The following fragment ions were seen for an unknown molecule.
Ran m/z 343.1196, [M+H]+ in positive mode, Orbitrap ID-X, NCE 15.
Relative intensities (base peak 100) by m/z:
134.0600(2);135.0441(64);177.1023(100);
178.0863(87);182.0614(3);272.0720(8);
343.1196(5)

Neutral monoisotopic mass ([M+H]+): 343.1196 - 1.0073 = 342.1123 Da
Elemental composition C17H15FN4O3 (-1.4 ppm, RDBE 12), picked from 41 formulas within 5 ppm.
Peak-by-peak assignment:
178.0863 C10H12NO2+, loss of C7H4FN3O
135.0441 C8H7O2+, loss of C9H9FN4O; methylenedioxybenzyl or methoxybenzoyl
Taken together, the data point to COc1ccccc1C(=O)NCCn1nnc2ccc(F)cc2c1=O (C17H15FN4O3).
